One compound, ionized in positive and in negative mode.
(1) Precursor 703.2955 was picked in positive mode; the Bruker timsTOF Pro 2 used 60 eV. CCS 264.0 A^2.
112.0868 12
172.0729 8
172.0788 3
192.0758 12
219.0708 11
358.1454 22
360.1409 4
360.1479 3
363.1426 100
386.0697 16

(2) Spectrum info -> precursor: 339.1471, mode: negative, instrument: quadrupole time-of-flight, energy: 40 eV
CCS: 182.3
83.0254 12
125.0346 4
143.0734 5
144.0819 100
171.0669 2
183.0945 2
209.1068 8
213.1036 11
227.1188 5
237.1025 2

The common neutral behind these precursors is 340.1531 from 703.2955 as [2M+Na]+; 340.1544 from 339.1471 as [M-H]-.
- what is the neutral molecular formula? C18H20N4O3
- Fragment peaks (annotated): from the [2M+Na]+ precursor, 363.1426 C18H20N4NaO3+; 112.0868 C5H10N3+
- Which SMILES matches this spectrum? Cc1nnc(C2CN(C(=O)c3cc4c(C)c(C)ccc4[nH]3)CCO2)o1
